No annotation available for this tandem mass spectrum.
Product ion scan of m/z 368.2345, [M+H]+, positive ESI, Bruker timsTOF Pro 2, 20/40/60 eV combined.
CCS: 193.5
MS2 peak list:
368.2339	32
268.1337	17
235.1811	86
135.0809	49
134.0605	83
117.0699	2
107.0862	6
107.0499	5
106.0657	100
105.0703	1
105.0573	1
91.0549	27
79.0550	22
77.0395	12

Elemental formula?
C22H29N3O2
Structural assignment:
CCOc1ccccc1CN1CCN(C(=O)c2cc[nH]c2C2CC2)C(C)C1
